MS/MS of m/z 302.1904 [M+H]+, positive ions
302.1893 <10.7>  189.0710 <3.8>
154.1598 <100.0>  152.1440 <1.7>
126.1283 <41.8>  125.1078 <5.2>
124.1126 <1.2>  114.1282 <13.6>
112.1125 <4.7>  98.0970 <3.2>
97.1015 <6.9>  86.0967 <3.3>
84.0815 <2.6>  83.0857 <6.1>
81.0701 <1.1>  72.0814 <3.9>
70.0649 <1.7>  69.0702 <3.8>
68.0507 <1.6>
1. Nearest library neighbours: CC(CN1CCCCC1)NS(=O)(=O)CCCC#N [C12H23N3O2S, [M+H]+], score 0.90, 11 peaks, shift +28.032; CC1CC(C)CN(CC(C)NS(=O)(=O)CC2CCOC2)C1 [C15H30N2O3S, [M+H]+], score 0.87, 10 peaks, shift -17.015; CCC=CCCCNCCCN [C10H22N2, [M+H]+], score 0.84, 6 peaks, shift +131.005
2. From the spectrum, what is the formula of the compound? C14H27N3O2S
3. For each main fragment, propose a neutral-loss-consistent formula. 154.1598 C10H20N+; 126.1283 C8H16N+; 114.1282 C7H16N+
4. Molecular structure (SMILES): CC1CC(C)CN(CC(C)NS(=O)(=O)CCCC#N)C1
5. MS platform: Bruker timsTOF Pro 2
6. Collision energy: 40 eV
7. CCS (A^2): 167.2
